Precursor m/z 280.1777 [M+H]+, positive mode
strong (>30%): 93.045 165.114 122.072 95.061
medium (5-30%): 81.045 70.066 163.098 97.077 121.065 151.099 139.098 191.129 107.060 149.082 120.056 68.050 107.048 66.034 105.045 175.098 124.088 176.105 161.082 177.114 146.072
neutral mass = 279.1695
candidate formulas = C10H22FN5O3 (-0.9 ppm), C13H21N5O2 (+3.2 ppm), C12H26ClN3O2 (-3.3 ppm), C13H29NOS2 (+4.9 ppm), C12H25NO6 (+8.0 ppm); 9 CHNOPSFCl formulas within 10 ppm
formula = C13H21N5O2
precursor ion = C13H22N5O2+
fragments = 165.114 C8H13N4+, 122.072 C6H8N3+, 95.061 C5H7N2+, 93.045 C5H5N2+, 81.045 C4H5N2+
groups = carboxylic acid, tertiary amine, piperazine, pyrimidine
smiles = CC(C(=O)O)N1CCN(c2ccnc(N(C)C)n2)CC1
name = 2-{4-[2-(dimethylamino)pyrimidin-4-yl]piperazin-1-yl}propanoic acid
instrument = Bruker timsTOF Pro 2
collision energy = 60 eV
ccs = 167.4
